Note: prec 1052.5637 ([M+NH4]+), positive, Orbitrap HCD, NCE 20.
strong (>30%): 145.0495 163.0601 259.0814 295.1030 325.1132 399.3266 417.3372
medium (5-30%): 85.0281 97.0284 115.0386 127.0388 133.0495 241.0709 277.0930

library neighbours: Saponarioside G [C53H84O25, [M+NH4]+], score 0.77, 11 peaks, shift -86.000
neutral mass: 1034.5298
formula: C50H82O22
class: Lipids and lipid-like molecules > Steroids and steroid derivatives > Steroidal glycosides
smiles: CC1CCC2(OC1)OC1CC3C4CCC5CC(OC6OC(CO)C(OC7OC(COC8OCC(O)C(O)C8O)C(OC8OC(CO)C(O)C(O)C8O)C(O)C7O)C(O)C6O)CCC5(C)C4CCC3(C)C1C2C
reported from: Asparagus filicinus
